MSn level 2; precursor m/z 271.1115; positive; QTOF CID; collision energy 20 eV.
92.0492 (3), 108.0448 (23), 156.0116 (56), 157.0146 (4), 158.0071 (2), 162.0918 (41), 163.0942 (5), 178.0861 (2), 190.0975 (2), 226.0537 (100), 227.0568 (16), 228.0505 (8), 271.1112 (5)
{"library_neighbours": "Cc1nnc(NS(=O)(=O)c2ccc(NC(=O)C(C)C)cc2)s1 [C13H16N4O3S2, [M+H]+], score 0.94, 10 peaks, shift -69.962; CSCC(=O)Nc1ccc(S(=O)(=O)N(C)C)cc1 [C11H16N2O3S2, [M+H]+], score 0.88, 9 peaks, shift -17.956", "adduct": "[M+H]+", "formula": "C12H18N2O3S", "smiles": "CCCC(=O)Nc1ccc(S(=O)(=O)N(C)C)cc1"}
